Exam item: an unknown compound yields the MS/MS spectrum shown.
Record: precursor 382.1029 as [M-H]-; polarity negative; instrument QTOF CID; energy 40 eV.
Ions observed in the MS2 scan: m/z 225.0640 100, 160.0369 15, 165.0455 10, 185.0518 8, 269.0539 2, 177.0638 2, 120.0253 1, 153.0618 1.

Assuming [M-H]-, what neutral mass results? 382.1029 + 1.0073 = 383.1102 Da.
135 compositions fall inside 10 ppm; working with C17H16F3N3O4 (+2.3 ppm; RDBE 10).
Working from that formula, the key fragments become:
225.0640 C11H8F3N2-, loss of C6H7NO4
185.0518 C11H6FN2-, loss of C6H9F2NO4
165.0455 C11H5N2-, loss of C6H10F3NO4
Fragment-to-structure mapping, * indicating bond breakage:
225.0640 *c1cnn(-c2cccc(C(F)(F)F)c2)c1C
The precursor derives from 4-{5-methyl-1-[3-(trifluoromethyl)phenyl]-1H-pyrazole-4-carbonyl}morpholine-3-carboxylic acid (C17H16F3N3O4), SMILES Cc1c(C(=O)N2CCOCC2C(=O)O)cnn1-c1cccc(C(F)(F)F)c1.
